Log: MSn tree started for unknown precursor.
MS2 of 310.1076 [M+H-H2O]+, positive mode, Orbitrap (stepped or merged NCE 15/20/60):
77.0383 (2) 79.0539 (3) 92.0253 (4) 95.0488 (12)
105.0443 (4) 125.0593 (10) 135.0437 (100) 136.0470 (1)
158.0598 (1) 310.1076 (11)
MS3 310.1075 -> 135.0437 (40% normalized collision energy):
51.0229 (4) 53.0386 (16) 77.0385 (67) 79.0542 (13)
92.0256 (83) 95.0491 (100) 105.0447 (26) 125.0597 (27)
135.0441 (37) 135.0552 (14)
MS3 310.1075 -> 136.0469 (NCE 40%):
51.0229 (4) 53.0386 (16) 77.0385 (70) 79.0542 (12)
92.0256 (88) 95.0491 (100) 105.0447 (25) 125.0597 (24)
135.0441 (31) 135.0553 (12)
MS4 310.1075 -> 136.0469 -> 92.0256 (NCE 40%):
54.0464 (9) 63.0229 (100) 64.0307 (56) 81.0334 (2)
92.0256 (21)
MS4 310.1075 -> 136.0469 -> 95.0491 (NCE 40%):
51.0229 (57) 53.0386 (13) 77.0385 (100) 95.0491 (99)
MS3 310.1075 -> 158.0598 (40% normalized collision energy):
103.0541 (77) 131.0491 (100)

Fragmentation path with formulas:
C18H16NO4+ -(C10H9NO2)-> C8H7O2+
C18H16NO4+ -(C8H8O3)-> C10H8NO+
formula	C18H17NO5
smiles	COc1ccc(C(=O)NCC(O)(c2ccoc2)c2ccco2)cc1
name	N-[2-(furan-2-yl)-2-(furan-3-yl)-2-hydroxyethyl]-4-methoxybenzamide
